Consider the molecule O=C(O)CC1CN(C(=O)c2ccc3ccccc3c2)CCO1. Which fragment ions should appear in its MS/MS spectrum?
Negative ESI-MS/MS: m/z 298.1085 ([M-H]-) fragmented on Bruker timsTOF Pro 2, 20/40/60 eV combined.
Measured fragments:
<msms>
<peak Mz="127.0553" abundance="55" ion="C10H7-"/>
<peak Mz="171.0449" abundance="100"/>
<peak Mz="214.0872" abundance="9" ion="C13H12NO2-"/>
<peak Mz="298.1092" abundance="22" ion="C17H16NO4-"/>
</msms>
Ion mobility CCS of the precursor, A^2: 172.1
